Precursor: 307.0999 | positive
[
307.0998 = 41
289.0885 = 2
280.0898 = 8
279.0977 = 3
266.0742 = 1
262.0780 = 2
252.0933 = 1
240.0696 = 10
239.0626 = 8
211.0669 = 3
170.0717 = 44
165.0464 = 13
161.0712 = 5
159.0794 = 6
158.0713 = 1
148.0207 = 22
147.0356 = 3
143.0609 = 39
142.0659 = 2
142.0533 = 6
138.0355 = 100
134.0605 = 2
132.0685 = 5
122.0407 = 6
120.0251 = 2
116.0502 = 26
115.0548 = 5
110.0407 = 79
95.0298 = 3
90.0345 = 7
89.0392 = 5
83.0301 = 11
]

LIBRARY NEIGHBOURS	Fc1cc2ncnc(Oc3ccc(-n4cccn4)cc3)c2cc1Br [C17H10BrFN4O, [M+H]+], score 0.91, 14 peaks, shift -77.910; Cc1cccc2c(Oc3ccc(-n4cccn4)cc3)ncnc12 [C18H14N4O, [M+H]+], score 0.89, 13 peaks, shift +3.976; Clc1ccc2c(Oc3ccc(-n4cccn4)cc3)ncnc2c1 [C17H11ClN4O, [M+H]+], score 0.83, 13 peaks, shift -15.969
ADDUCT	[M+H]+
FORMULA	C17H11FN4O
FRAGMENTS	240.0696 C14H9FN2O+, 239.0626 C14H8FN2O+, 165.0464 C8H6FN2O+, 148.0207 C8H3FNO+, 143.0609 C9H7N2+
SMILES	Fc1ccc2ncnc(Oc3ccc(-n4cccn4)cc3)c2c1
INSTRUMENT	Bruker timsTOF Pro 2
COLLISION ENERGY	40 eV
CCS	175.1
